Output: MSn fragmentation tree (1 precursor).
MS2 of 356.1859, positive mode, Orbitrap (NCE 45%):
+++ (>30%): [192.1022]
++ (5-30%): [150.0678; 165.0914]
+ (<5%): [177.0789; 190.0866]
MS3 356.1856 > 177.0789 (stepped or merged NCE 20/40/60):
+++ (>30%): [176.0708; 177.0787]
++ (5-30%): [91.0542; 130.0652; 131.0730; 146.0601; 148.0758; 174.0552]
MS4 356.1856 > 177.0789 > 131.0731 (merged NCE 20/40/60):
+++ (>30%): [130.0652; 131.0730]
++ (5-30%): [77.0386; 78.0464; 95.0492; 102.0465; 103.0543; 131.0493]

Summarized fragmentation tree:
C21H26NO4+ -(C11H15O2)-> C10H11NO2+ -(CH2O2)-> C9H9N+
State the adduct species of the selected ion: [M+H]+. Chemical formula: C21H25NO4. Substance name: Rotundine. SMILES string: COc1cc2c(cc1OC)C1Cc3ccc(OC)c(OC)c3CN1CC2.
